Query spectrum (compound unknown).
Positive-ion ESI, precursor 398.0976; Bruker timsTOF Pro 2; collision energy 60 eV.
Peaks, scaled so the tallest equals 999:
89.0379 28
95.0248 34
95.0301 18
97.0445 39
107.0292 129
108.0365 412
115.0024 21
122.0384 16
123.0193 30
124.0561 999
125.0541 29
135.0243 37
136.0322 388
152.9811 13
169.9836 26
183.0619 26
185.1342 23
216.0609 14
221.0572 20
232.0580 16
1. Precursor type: [M+NH4]+
2. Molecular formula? C17H14F2N2O4S
3. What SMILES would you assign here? c1c(C(=O)O)cc(S(=O)(=O)N(CCC#N)c2ccc(F)cc2)c(C)c1F
